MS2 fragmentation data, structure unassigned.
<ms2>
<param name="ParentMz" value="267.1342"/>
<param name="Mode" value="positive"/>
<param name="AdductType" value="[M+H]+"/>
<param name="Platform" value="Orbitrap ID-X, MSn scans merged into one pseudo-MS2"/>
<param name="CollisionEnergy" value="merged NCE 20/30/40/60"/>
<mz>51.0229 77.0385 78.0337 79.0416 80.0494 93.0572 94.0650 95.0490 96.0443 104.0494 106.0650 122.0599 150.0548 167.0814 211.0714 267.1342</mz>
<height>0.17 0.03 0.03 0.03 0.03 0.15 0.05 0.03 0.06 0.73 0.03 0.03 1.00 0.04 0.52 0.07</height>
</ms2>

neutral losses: C4H8 (butene) to 211.0714
formula: C13H18N2O4
smiles: CC(C)(C)OC(=O)NC(Cc1ccncc1)C(=O)O
